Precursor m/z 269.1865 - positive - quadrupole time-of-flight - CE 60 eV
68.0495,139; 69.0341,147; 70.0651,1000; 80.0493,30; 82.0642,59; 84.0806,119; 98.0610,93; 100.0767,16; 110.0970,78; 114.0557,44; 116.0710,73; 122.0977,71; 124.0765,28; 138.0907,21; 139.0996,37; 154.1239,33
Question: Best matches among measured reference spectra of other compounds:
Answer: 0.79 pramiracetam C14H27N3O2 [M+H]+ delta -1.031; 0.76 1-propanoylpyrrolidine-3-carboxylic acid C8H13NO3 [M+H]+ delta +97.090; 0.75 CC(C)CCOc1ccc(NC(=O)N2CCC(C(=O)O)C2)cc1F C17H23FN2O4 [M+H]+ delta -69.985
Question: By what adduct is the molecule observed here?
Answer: [M+H]+
Question: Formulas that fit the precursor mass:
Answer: C7H24N8OS (-0.6 ppm), C14H24N2O3 (+2.0 ppm), C12H26F2N2S (+2.8 ppm), C14H27ClF2 (+8.5 ppm); 10 CHNOPSFCl formulas within 10 ppm
Question: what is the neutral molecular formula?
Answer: C14H24N2O3
Question: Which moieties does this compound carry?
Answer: carboxylic acid; amide; tertiary amine; pyrrolidine
Question: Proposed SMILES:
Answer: CC(C)CN1CCC(C(=O)N2CCCC2C(=O)O)C1
